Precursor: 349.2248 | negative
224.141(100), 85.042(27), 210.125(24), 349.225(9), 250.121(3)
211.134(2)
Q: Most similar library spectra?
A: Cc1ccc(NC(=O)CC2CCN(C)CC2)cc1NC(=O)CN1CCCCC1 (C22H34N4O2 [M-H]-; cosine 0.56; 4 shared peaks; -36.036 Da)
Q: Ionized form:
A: [M-H]-
Q: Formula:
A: C18H30N4O3
Q: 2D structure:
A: CCC(CC)c1cc(C(=O)NCCNC(=O)NC2CCCCC2)on1
Q: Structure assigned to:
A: N-{2-[(cyclohexylcarbamoyl)amino]ethyl}-3-(pentan-3-yl)-1,2-oxazole-5-carboxamide
Q: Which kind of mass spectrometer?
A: Bruker timsTOF Pro 2
Q: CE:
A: stepped 20/40/60 eV
Q: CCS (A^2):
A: 194.1
